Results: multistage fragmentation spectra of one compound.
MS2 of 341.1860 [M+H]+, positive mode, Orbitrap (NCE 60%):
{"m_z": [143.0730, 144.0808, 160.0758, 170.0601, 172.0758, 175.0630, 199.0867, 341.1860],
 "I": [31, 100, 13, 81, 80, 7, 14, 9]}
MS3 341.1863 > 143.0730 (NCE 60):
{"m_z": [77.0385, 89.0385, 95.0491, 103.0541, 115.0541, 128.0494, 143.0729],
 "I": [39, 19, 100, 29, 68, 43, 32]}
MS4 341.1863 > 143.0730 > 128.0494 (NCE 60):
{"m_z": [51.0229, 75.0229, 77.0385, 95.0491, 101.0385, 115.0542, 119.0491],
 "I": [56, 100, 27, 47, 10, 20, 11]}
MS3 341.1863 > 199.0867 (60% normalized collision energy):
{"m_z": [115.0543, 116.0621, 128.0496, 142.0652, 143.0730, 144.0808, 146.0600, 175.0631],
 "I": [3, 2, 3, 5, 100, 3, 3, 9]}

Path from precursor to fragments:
C20H25N2O3+ -(C10H16NO3)-> C10H9N+ -(CH3)-> C9H6N+
C20H25N2O3+ -(C8H14O2)-> C12H11N2O+
Assigned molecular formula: C20H24N2O3. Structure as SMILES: Cc1ccc2cc(C(=O)N3CC(C)OC4(CCOCC4)C3)ccc2n1.
